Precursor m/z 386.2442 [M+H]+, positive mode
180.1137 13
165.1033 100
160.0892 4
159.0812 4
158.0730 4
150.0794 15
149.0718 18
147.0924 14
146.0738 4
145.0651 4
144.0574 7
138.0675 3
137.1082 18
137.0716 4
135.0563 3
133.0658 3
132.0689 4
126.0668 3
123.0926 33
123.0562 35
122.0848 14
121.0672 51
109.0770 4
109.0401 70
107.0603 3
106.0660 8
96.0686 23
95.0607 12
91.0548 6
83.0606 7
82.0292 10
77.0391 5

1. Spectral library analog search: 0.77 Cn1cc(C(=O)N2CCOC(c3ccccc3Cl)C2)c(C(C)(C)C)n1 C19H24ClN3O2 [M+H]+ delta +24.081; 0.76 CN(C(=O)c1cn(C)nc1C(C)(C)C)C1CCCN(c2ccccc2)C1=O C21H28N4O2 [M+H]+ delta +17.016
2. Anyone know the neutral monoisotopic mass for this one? 385.2365
3. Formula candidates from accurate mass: C13H33FN7O3P (+0.7 ppm), C22H31N3O3 (+1.0 ppm), C17H37FNO5P (-6.3 ppm), C18H37ClFNO4 (-6.7 ppm), C19H35N3O3S (-7.8 ppm); 43 CHNOPSFCl formulas within 10 ppm
4. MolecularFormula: C22H31N3O3
5. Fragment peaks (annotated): 165.1033 C9H13N2O+, 150.0794 C8H10N2O+, 149.0718 C8H9N2O+, 137.1082 C8H13N2+, 123.0926 C7H11N2+, 123.0562 C6H7N2O+, 121.0672 C8H9O+, 109.0401 C5H5N2O+
6. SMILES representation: COc1ccc(C2(CNC(=O)c3cn(C)nc3C(C)(C)C)CCOCC2)cc1
7. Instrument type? Bruker timsTOF Pro 2
8. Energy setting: 60 eV
9. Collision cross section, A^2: 200.6
